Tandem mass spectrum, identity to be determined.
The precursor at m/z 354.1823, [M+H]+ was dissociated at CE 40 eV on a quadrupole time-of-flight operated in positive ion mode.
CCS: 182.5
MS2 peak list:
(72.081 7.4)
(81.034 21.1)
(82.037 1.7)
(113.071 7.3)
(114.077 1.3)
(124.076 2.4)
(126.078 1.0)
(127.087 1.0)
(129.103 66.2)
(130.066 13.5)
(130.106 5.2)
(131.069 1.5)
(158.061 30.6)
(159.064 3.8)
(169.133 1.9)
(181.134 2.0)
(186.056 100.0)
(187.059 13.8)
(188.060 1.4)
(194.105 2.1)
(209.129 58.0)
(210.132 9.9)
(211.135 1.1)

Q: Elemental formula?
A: C20H23N3O3
Q: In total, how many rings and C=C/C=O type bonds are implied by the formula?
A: 11
Q: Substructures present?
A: amide; tertiary amine; benzene ring; pyridine; furan
Q: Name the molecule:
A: N-[2-(dimethylamino)ethyl]-N-[(furan-2-yl)methyl]-2-(4-oxo-1,4-dihydroquinolin-1-yl)acetamide
Q: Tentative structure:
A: CN(C)CCN(Cc1ccco1)C(=O)Cn1ccc(=O)c2ccccc21
